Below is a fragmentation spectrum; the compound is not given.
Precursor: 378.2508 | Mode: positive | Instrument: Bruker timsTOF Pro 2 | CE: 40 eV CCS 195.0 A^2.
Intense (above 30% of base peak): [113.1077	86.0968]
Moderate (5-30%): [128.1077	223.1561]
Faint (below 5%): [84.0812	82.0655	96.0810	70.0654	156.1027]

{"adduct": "[M+H]+", "formula": "C19H31N5O3", "smiles": "CC(=O)NC(CC(C)C)C(=O)N1CCCN(Cc2noc(C3CC3)n2)CC1"}
